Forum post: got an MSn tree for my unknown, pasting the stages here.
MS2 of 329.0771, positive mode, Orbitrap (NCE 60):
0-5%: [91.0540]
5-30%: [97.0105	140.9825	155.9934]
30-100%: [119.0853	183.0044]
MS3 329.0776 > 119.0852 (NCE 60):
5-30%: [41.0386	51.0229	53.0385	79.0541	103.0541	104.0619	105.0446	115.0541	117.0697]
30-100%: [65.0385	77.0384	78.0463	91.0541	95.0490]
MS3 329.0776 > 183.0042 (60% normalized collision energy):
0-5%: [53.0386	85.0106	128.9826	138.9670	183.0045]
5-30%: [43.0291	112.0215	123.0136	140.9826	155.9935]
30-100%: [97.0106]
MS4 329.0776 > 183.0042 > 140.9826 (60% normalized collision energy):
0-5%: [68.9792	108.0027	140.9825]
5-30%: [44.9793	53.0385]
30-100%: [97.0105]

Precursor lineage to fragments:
C17H17N2OS2+ -(C8H6N2OS2)-> C9H11+
C17H17N2OS2+ -(C10H10O)-> C7H7N2S2+ -(CH2N2)-> C6H5S2+
Question: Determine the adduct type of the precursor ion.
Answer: [M+H]+
Question: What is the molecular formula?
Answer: C17H16N2OS2
Question: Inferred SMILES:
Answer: Cc1ccc(CC(=O)Nc2nc(-c3cccs3)cs2)c(C)c1
